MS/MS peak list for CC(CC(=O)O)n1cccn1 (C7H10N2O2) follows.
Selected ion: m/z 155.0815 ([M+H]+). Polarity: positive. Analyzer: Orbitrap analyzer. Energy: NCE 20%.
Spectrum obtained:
STRONG: [69.0332 [C4H5O+], 69.0443 [C3H5N2+], 137.0709 [C7H9N2O+]]
MEDIUM: [155.0815 [C7H11N2O2+], 87.0438 [C4H7O2+]]
WEAK: [43.0177 [C2H3O+], 95.0601 [C5H7N2+]]
